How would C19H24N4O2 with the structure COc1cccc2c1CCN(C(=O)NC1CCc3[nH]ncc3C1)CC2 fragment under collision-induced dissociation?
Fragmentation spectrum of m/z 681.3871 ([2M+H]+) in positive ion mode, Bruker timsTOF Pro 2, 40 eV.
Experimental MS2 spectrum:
Dominant [> 30 %]: m/z 178.123 [C11H16NO+] 204.102 [C12H14NO2+] 341.198 [C19H25N4O2+]
Intermediate [5–30 %]: m/z 294.068
CCS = 258.8
